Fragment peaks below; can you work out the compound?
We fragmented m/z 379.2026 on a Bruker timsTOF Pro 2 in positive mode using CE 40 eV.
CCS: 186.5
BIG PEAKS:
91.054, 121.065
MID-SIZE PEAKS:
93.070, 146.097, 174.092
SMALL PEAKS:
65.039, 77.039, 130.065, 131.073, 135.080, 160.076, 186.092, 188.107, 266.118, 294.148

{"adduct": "[M+H]+", "formula": "C23H26N2O3", "smiles": "CCOc1cccc2[nH]cc(CC(=O)N(Cc3ccccc3OC)C3CC3)c12"}
